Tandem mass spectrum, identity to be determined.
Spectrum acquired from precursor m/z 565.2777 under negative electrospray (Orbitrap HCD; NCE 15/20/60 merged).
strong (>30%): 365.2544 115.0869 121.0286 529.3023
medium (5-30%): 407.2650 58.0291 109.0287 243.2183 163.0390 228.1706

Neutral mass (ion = [M+Cl]-): 565.2777 - 34.9694 = 530.3083 Da.
The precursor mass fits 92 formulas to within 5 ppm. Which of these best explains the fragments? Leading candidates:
C26H41F3N4O4 +0.6 ppm, 87%
C24H38N10O4 +1.0 ppm, 87%
C21H39FN10O5 -1.1 ppm, 87%
C24H46N6O3S2 +1.9 ppm, 87%
C28H42N4O6 -4.0 ppm, 100%
The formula C28H42N4O6 best accounts for the observed fragments, at -4.0 ppm and RDBE 10.
Identify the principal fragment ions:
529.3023 C28H41N4O6-, loss of hydrogen chloride (ClH)
407.2650 C21H35N4O4-, loss of C7H7ClO2
365.2544 C19H33N4O3-, loss of C9H9ClO3
243.2183 C12H27N4O-, loss of C16H15ClO5
115.0869 C5H11N2O-, loss of C23H31ClN2O5
58.0291 C2H4NO-, loss of C26H38ClN3O5
Compound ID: Kukoamine B; molecular formula C28H42N4O6; SMILES NCCCN(CCCCNCCCNC(=O)CCc1ccc(O)c(O)c1)C(=O)CCc1ccc(O)c(O)c1
Compound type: Phenols
Which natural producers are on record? Solanum tuberosum, Lycium chinense
